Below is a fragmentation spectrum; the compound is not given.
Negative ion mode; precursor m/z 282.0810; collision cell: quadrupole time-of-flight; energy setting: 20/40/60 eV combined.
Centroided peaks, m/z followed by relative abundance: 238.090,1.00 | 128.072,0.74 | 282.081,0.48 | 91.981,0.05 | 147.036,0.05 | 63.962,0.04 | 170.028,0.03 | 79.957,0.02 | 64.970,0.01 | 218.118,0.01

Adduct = [M-H]-
Precursor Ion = C13H16NO4S-
Formula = C13H17NO4S
Rdbe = 6
Smiles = O=C(O)C1CCCN(S(=O)(=O)Cc2ccccc2)C1
